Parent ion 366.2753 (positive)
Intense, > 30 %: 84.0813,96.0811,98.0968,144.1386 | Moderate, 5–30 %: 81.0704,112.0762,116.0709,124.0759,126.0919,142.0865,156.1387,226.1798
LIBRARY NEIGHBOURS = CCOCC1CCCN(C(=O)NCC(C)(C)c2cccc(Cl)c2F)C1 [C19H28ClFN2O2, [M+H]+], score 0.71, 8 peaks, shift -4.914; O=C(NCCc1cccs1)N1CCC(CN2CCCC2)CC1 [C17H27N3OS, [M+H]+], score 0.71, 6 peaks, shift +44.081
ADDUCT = [M+H]+
CANDIDATE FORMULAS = C20H35N3O3 (+0.5 ppm), C17H36FN3O4 (-2.6 ppm), C18H34F3N3O (+7.2 ppm), C17H39N3O3S (-8.7 ppm); 17 CHNOPSFCl formulas within 10 ppm
FORMULA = C20H35N3O3
FRAGMENTS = 144.1386 C8H18NO+; 124.0759 C7H10NO+; 98.0968 C6H12N+; 96.0811 C6H10N+; 84.0813 C5H10N+
DIAGNOSTIC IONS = 84.0813 = tetrahydropyridinium (piperidine type)
NAME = N-cyclopentyl-3-[3-(ethoxymethyl)piperidine-1-carbonyl]piperidine-1-carboxamide
SMILES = CCOCC1CCCN(C(=O)C2CCCN(C(=O)NC3CCCC3)C2)C1
INSTRUMENT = Bruker timsTOF Pro 2
COLLISION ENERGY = 60 eV
CCS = 197.0
